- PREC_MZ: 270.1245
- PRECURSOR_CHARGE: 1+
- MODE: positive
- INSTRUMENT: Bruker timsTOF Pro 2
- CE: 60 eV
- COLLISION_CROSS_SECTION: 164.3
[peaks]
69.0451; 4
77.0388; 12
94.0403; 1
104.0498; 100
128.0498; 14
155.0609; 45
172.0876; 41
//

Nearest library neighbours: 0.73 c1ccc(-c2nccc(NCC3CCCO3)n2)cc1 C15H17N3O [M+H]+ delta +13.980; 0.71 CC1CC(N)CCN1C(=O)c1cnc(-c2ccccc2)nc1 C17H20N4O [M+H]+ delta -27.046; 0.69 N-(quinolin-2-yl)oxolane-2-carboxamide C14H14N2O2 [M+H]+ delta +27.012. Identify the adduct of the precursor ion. [M+H]+. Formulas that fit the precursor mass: C15H15N3O2 (+3.0 ppm), C7H20ClN7S (-6.4 ppm), C8H12FN9O (+8.7 ppm), C12H19N3O2S (-9.6 ppm); 18 CHNOPSFCl formulas within 10 ppm. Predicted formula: C15H15N3O2. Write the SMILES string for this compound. c1cnc(-c2ccccc2)nc1NC(=O)C1CCOC1.
